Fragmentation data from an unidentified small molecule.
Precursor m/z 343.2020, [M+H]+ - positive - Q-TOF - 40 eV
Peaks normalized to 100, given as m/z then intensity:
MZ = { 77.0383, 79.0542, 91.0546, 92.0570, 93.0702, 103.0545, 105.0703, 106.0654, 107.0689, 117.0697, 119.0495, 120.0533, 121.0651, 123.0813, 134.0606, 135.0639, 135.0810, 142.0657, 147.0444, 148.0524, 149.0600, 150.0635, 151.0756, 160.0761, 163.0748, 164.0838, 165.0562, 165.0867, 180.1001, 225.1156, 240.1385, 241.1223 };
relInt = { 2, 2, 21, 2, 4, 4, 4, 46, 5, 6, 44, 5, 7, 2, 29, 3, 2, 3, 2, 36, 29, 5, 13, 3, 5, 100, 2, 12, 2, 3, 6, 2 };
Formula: C20H26N2O3. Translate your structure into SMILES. COc1cc(CCNC(=O)c2ccc(CN(C)C)cc2)ccc1OC. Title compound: N-[2-(3,4-dimethoxyphenyl)ethyl]-4-[(dimethylamino)methyl]benzamide.
